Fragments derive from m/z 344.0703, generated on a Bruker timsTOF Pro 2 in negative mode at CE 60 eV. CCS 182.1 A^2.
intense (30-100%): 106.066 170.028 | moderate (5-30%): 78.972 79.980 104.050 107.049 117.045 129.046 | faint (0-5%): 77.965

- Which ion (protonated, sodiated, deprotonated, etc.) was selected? [M-H]-
- What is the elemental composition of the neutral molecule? C16H15N3O4S
- Best-matching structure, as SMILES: Cc1ccc(S(=O)(=O)NCc2nc3cc(C(=O)O)ccc3[nH]2)cc1
